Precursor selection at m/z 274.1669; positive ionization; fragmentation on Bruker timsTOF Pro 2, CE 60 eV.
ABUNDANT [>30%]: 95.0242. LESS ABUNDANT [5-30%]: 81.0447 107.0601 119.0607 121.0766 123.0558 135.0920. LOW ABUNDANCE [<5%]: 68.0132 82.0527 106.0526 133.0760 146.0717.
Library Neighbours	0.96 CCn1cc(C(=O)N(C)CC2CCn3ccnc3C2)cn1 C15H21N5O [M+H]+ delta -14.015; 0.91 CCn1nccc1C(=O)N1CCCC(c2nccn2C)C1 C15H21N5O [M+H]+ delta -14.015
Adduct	[M+H]+
Candidate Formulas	C11H20FN5O2 (-1.8 ppm), C14H19N5O (+2.4 ppm), C12H24N3O2P (-3.6 ppm), C14H27NS2 (+4.1 ppm), C8H21F2N5O3 (-5.9 ppm); 10 CHNOPSFCl formulas within 10 ppm
Formula	C14H19N5O
Fragments	123.0558 C6H7N2O+, 121.0766 C7H9N2+, 95.0242 C4H3N2O+
Groups	amide, imidazole, pyrazole
Smiles	CCn1cc(C(=O)NCC2CCn3ccnc3C2)cn1
